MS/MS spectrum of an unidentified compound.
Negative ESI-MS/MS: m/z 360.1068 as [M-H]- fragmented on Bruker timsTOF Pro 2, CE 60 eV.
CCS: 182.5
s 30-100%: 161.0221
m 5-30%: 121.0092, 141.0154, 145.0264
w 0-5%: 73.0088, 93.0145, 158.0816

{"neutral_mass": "361.1137", "fragments": "161.0221 C7H4F3O-, 141.0154 C7H3F2O-, 121.0092 C7H2FO-", "formula": "C16H18F3NO5", "rdbe": "7", "groups": "carboxylic acid, amide, benzene ring, trifluoromethyl", "name": "2-[N-(oxan-4-yl)-2-[4-(trifluoromethyl)phenoxy]acetamido]acetic acid", "smiles": "O=C(O)CN(C(=O)COc1ccc(C(F)(F)F)cc1)C1CCOCC1"}
